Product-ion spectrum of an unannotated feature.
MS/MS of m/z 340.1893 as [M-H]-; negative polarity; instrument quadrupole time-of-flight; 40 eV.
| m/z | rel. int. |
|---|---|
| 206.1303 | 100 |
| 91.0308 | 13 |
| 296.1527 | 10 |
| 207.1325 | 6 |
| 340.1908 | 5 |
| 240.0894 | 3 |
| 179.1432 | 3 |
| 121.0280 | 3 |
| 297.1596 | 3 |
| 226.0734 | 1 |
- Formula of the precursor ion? C17H22N7O-
- Fragment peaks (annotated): 206.1303 C11H16N3O-
- The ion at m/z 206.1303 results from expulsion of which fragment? C6H6N4
- Write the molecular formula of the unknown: C17H23N7O
- What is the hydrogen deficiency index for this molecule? 10
- Compound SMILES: CC(Cc1cc(NC(=O)c2cnc3c(c2)nnn3C)[nH]n1)C(C)(C)C
